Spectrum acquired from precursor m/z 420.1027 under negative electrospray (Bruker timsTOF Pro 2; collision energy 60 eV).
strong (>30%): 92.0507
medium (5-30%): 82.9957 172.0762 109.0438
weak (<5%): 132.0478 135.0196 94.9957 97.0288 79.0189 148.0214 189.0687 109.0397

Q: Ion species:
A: [M-H]-
Q: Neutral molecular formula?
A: C22H19N3O4S
Q: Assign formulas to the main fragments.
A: 92.0507 C6H6N-; 82.9957 C4H3S-
Q: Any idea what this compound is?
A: 2-{N-[(furan-2-yl)methyl]-1-[5-methyl-2-(thiophen-2-yl)-1,3-oxazol-4-yl]formamido}-N-phenylacetamide
Q: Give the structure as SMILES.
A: Cc1oc(-c2cccs2)nc1C(=O)N(CC(=O)Nc1ccccc1)Cc1ccco1
